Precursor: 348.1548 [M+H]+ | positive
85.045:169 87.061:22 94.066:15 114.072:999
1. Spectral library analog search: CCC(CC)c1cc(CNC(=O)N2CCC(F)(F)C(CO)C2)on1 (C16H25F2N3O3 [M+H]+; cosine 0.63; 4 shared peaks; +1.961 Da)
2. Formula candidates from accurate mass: C18H22FN3OS (+2.2 ppm), C8H20F3N9OS (+3.3 ppm), C12H24F3N3O3S (-4.4 ppm); 62 CHNOPSFCl formulas within 10 ppm
3. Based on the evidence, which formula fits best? C18H22FN3OS
4. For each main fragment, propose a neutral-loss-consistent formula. 114.072 C6H9FN+; 85.045 C5H6F+
5. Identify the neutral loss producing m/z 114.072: C12H14N2OS
6. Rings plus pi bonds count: 9
7. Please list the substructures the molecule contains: amide; tertiary amine; nitrile; thiophene
8. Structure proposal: N#Cc1c(NC(=O)CCN2CCC=C(F)C2)sc2c1CCCCC2
9. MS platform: Bruker timsTOF Pro 2
10. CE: 60 eV
11. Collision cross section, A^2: 183.4
